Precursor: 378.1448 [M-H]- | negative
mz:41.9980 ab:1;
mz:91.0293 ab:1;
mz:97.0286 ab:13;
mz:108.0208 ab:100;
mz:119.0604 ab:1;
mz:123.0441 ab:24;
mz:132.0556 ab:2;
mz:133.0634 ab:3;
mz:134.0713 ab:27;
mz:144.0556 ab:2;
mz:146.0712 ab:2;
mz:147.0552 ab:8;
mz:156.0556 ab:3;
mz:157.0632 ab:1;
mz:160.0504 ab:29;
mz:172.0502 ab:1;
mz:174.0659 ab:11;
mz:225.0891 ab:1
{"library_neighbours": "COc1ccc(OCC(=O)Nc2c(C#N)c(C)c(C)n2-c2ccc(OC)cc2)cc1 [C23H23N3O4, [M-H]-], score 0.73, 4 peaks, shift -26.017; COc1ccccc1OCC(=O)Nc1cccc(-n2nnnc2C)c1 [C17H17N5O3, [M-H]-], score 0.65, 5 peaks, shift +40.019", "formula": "C21H21N3O4", "fragments": "174.0659 C9H8N3O-; 160.0504 C8H6N3O-; 147.0552 C8H7N2O-; 134.0713 C7H8N3-; 133.0634 C7H7N3-; 123.0441 C7H7O2-", "smiles": "COc1ccccc1OCC(=O)Nc1c(C#N)c(C)c(C)n1Cc1ccco1", "instrument": "Orbitrap ID-X", "collision_energy": "60% (normalized)"}
